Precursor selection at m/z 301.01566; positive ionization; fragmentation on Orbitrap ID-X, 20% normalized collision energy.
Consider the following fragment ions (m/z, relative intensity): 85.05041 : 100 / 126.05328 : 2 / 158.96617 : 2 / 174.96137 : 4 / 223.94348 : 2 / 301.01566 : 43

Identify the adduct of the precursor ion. [M+H]+. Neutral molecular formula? C10H9ClN4O3S. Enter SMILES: O=C(CS(=O)(=O)c1ccc(Cl)cc1)Nc1ncn[nH]1.
